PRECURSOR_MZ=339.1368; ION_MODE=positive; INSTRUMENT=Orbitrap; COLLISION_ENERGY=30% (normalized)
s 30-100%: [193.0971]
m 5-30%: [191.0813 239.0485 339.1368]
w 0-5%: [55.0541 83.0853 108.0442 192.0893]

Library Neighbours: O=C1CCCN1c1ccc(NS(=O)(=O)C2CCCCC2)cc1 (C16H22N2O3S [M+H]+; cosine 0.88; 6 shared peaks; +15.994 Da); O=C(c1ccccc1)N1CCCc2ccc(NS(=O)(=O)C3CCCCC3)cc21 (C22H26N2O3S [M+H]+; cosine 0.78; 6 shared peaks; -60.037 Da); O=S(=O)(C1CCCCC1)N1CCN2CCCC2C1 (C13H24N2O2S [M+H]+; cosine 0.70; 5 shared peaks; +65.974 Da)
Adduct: [M+H]+
Candidate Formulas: C9H17ClF2N10 (+0.3 ppm), C19H18F4O (+0.4 ppm), C16H22N2O4S (-1.5 ppm), C15H20FN4O2P (-3.7 ppm), C8H21ClF2N6O4 (+4.2 ppm); 35 CHNOPSFCl formulas within 5 ppm
Formula: C16H22N2O4S
Fragments: 239.0485 C10H11N2O3S+, 193.0971 C10H13N2O2+, 191.0813 C10H11N2O2+
Rdbe: 7
Smiles: CN1CCOc2ccc(NS(=O)(=O)C3CCCCC3)cc2C1=O
